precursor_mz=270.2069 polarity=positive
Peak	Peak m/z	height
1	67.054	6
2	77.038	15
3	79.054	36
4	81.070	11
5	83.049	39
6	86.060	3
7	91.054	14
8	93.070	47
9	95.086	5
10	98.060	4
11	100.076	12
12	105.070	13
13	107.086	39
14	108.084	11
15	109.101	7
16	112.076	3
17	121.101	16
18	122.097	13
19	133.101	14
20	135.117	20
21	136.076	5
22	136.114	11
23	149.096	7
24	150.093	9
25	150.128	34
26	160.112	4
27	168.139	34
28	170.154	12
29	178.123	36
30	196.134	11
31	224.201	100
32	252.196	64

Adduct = [M+H]+
Candidate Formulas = C15H27NO3 (+2.0 ppm), C13H24FN5 (-7.2 ppm), C8H24FN7O2 (+7.7 ppm)
Formula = C15H27NO3
Rdbe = 3
Name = 2-hydroxy-1-{9-hydroxy-3-azaspiro[5.5]undecan-3-yl}-2-methylbutan-1-one
Smiles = CCC(C)(O)C(=O)N1CCC2(CCC(O)CC2)CC1
Instrument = Bruker timsTOF Pro 2
Collision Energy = 40 eV
Ccs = 165.0
